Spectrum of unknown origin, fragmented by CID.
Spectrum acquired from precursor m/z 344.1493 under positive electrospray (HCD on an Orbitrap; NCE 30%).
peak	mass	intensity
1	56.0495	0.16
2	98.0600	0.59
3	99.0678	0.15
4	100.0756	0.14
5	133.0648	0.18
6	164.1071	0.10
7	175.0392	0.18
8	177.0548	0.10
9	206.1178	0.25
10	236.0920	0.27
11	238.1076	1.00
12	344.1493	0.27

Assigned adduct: [M+H]+. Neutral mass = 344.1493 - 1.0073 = 343.1420 Da.
25 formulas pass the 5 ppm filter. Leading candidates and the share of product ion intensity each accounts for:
C19H21NO5 +0.1 ppm, 100%
C12H21N7O3S -1.9 ppm, 100%
C13H22N5O4P +3.2 ppm, 100%
C12H18FN7O4 +4.6 ppm, 100%
Rather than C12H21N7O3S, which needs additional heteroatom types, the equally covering C19H21NO5 is selected (+0.1 ppm, RDBE 10).
My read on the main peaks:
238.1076 C12H16NO4+, loss of C7H6O
236.0920 C12H14NO4+, loss of C7H8O
206.1178 C12H16NO2+, loss of C7H6O3
175.0392 C10H7O3+, loss of C9H15NO2
133.0648 C9H9O+, loss of C10H13NO4
98.0600 C5H8NO+, loss of C14H14O4
56.0495 C3H6N+, loss of C16H16O5
Substructure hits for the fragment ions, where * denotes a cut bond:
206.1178 *CC(O)CN1CCOc2ccccc2C1
133.0648 *CCOc1ccccc1C*
Hence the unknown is O=C(O)c1ccc(OCC(O)CN2CCOc3ccccc3C2)cc1, corresponding to C19H21NO5.
